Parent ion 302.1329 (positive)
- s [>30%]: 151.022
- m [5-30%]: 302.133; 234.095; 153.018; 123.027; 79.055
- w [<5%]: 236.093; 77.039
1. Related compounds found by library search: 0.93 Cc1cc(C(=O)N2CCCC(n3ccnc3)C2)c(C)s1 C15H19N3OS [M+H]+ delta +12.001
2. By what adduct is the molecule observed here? [M+H]+
3. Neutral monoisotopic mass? 301.1249
4. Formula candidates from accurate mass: C16H19N3OS (+2.5 ppm), C10H21F2N3O3S (-5.1 ppm), C13H23N3OS2 (-8.7 ppm), C8H18ClF2N7O (+8.9 ppm), C7H18F2N7O2P (+9.5 ppm); 33 CHNOPSFCl formulas within 10 ppm
5. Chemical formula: C16H19N3OS
6. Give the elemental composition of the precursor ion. C16H20N3OS+
7. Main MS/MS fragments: 234.095 C13H16NOS+, 151.022 C8H7OS+, 123.027 C7H7S+
8. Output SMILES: O=C(c1cc2c(s1)CCC2)N1CCCC(n2ccnc2)C1
9. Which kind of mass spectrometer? Bruker timsTOF Pro 2
10. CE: stepped 20/40/60 eV
11. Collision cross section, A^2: 175.1
